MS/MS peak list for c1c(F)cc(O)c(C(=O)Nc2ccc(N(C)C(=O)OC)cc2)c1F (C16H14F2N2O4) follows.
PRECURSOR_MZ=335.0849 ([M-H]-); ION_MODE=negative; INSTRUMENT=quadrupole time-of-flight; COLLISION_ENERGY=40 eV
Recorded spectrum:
intense [over 30%]: 129.0154
moderate [5 to 30%]: 89.0030
faint [up to 5%]: 109.0094
